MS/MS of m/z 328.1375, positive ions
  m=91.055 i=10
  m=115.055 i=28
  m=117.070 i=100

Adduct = [M+H]+
Formula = C19H21NO2S
Fragments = 117.070 C9H9+, 115.055 C9H7+, 91.055 C7H7+
Diagnostic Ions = 91.055 = benzyl/tropylium
Smiles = CC(C(=O)N(C)c1ccccc1)S(=O)CC=Cc1ccccc1
Name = N-methyl-N-phenyl-2-(3-phenylprop-2-ene-1-sulfinyl)propanamide
Instrument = Bruker timsTOF Pro 2
Collision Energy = 40 eV
Ccs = 173.3
